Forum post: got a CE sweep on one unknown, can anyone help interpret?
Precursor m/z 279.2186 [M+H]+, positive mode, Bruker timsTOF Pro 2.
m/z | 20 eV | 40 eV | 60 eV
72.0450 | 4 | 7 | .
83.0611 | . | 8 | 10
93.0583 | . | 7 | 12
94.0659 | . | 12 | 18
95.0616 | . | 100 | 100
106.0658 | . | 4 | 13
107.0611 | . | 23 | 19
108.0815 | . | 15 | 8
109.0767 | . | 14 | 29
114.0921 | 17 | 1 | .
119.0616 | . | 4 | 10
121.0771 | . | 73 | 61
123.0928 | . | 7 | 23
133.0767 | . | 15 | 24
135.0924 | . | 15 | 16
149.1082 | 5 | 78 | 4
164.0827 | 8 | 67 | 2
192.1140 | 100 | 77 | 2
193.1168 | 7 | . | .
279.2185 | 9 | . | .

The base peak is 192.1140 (C10H14N3O+) when the collision energy is low and 95.0616 (C5H7N2+) when it is high.
FRAGMENTS	192.1140 C10H14N3O+; 164.0827 C8H10N3O+; 149.1082 C9H13N2+; 135.0924 C8H11N2+; 133.0767 C8H9N2+; 123.0928 C7H11N2+; 121.0771 C7H9N2+; 119.0616 C7H7N2+
FORMULA	C15H26N4O
SMILES	CCN(C(=O)N1CCC(c2ccnn2C)CC1)C(C)C
